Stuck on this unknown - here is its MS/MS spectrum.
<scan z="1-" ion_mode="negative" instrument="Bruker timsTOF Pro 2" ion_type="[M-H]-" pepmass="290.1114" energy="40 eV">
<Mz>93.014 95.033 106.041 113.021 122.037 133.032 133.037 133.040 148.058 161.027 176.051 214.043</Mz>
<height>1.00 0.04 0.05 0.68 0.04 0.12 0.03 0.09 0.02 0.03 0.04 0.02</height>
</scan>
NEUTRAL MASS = 291.1183
FORMULA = C15H15F2N3O
SMILES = n1cc(C(=O)NC(c2cc(F)ccc2F)C2CC2)cn1C
